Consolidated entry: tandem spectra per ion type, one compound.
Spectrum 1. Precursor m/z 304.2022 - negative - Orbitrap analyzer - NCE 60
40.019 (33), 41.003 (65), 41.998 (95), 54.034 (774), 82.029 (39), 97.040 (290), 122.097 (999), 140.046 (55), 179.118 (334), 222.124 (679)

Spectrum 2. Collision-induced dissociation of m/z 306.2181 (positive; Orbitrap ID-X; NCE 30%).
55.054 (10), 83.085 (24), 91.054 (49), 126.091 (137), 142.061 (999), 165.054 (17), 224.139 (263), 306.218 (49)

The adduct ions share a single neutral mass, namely 305.2095 from 304.2022 as [M-H]-; 305.2108 from 306.2181 as [M+H]+.
formula: C17H27N3O2
fragments: from the [M+H]+ precursor, 224.139 C11H18N3O2+; 142.061 C5H8N3O2+
smiles: CNc1cc(=O)n(C2CCCCC2)c(=O)n1C1CCCCC1
